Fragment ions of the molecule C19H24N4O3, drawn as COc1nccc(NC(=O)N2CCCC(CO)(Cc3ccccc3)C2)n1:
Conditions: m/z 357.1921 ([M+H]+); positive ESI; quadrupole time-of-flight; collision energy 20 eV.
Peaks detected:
(357.1929 1000) = C19H25N4O3+|(206.1546 735) = C13H20NO+|(152.0462 225) = C6H6N3O2+|(126.0667 117) = C5H8N3O+|(232.1341 39) = C14H18NO2+
